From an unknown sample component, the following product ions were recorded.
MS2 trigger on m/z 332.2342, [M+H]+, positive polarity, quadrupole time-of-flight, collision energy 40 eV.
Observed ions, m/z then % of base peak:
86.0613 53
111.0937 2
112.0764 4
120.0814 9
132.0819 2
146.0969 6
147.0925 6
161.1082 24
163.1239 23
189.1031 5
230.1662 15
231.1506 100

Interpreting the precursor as [M+H]+ gives M = 332.2342 - 1.0073, i.e. 331.2269 Da.
The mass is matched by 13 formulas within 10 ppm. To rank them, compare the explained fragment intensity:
C19H29N3O2 +2.9 ppm, 78%
C12H26FN9O +7.5 ppm, 60%
C9H27F2N9O2 +4.1 ppm, 57%
Most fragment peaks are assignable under C19H29N3O2, so it is kept (+2.9 ppm, RDBE 7).
Can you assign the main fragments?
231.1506 C14H19N2O+, loss of C5H11NO
230.1662 C14H20N3+, loss of C5H10O2
163.1239 C10H15N2+, loss of C9H15NO2
161.1082 C10H13N2+, loss of C9H17NO2
147.0925 C9H11N2+, loss of C10H19NO2
120.0814 C8H10N+, loss of C11H20N2O2
86.0613 C4H8NO+, loss of C15H22N2O
Match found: C19H29N3O2 / CC(C)(C)C(=O)NCCCC(=O)N1CCN(c2ccccc2)CC1
